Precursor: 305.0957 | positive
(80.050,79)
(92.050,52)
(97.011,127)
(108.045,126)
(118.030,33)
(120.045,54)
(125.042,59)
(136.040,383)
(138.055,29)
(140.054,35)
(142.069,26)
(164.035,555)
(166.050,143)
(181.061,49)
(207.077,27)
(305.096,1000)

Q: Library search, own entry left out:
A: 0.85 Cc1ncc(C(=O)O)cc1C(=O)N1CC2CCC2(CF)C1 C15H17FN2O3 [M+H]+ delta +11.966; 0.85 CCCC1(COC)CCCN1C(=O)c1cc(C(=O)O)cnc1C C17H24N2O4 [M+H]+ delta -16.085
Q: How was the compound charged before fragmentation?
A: [M+H]+
Q: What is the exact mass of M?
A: 304.0882
Q: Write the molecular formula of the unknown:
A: C15H16N2O3S
Q: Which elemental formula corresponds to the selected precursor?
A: C15H17N2O3S+
Q: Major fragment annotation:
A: 166.050 C8H8NO3+, 164.035 C8H6NO3+, 136.040 C7H6NO2+, 125.042 C7H9S+, 120.045 C7H6NO+, 108.045 C6H6NO+, 97.011 C5H5S+, 80.050 C5H6N+
Q: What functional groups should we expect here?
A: carboxylic acid, amide, pyridine, thiophene
Q: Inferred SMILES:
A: Cc1ncc(C(=O)O)cc1C(=O)NC(C)Cc1ccsc1
Q: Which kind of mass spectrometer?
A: Bruker timsTOF Pro 2
Q: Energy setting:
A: 20/40/60 eV combined
Q: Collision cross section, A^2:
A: 171.3
